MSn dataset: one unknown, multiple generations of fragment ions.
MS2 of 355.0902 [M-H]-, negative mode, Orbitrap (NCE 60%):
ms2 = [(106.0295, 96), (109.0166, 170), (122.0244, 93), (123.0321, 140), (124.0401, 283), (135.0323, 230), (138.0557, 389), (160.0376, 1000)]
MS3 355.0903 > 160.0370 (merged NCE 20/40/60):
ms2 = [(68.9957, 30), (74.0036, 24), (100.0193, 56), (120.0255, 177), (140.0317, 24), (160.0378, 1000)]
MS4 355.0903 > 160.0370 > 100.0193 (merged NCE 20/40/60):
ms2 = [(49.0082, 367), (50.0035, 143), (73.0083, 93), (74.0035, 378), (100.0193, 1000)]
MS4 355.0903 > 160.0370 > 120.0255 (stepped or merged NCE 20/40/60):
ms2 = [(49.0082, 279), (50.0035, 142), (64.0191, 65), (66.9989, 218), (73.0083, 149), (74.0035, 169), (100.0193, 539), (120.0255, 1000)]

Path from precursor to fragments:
C16H14F3N2O4- -(C9H9NO4)-> C7H5F3N- -(F3H3)-> C7H2N-
C16H14F3N2O4- -(C9H9NO4)-> C7H5F3N- -(F2H2)-> C7H3FN-
Q: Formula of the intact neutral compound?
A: C16H15F3N2O4
Q: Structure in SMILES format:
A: COc1cn(CC(=O)Nc2cccc(C(F)(F)F)c2)c(CO)cc1=O
